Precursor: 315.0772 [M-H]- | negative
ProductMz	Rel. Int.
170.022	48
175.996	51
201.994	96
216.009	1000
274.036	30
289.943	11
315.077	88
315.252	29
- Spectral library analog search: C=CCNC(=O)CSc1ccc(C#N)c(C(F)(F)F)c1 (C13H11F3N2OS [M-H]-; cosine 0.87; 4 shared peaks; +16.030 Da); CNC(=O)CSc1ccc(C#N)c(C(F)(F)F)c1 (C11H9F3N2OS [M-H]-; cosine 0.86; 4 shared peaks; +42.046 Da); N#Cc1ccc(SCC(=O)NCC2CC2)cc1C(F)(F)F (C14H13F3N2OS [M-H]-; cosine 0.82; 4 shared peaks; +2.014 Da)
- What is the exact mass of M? 316.0857
- Formula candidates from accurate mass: C12H22Cl2O5 (+0.1 ppm), C19H12N2O3 (-1.0 ppm), C14H15F3N2OS (-3.9 ppm), C12H20F3O2PS (-9.2 ppm); 72 CHNOPSFCl formulas within 10 ppm
- Identify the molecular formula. C14H15F3N2OS
- Main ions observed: 216.009 C9H5F3NS-; 201.994 C8H3F3NS-; 175.996 C9H3FNS-; 170.022 C8H3F3N-
- Substance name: N-tert-butyl-2-{[4-cyano-3-(trifluoromethyl)phenyl]sulfanyl}acetamide
- SMILES: N#Cc1ccc(SCC(=O)NC(C)(C)C)cc1C(F)(F)F
- Which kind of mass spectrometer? Bruker timsTOF Pro 2
- Energy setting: 20 eV
- CCS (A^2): 178.7
